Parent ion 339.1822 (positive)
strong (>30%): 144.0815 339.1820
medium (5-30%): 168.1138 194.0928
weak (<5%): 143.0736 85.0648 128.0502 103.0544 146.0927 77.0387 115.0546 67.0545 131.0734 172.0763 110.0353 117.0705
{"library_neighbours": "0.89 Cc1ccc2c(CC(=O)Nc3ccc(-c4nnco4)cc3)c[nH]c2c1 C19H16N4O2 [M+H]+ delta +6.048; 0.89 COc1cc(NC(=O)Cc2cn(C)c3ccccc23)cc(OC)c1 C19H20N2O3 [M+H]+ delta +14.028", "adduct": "[M+H]+", "neutral_mass": "338.1743", "formula": "C19H22N4O2", "smiles": "Cn1cc(CC(=O)Nc2cnn(CC3CCCO3)c2)c2ccccc21", "name": "2-(1-methyl-1H-indol-3-yl)-N-{1-[(oxolan-2-yl)methyl]-1H-pyrazol-4-yl}acetamide", "instrument": "Bruker timsTOF Pro 2", "collision_energy": "20/40/60 eV combined", "ccs": "189.6"}
